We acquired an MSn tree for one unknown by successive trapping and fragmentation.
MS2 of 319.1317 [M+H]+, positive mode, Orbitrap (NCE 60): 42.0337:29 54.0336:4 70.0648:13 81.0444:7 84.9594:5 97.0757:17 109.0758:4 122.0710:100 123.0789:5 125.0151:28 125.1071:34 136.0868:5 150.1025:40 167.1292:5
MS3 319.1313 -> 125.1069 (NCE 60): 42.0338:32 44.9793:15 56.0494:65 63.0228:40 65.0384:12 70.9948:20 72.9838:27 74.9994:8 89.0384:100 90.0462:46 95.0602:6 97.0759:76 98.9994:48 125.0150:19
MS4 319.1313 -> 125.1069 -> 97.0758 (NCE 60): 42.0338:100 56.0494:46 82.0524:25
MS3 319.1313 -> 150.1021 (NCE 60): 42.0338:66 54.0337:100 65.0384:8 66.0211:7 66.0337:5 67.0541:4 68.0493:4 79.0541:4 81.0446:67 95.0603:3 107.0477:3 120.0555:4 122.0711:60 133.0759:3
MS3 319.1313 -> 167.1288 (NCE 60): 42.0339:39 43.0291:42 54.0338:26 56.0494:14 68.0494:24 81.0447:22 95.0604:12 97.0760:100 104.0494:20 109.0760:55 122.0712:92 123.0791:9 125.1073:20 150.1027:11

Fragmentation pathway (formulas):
C16H20ClN4O+ -(C9H7ClN2O)-> C7H13N2+ -(C2H4)-> C5H9N2+
C16H20ClN4O+ -(C8H8ClNO)-> C8H12N3+
C16H20ClN4O+ -(C8H5ClO)-> C8H15N4+
- From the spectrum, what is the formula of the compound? C16H19ClN4O
- Structure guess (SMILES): CCn1nc(C)c(C=NNC(=O)Cc2ccc(Cl)cc2)c1C
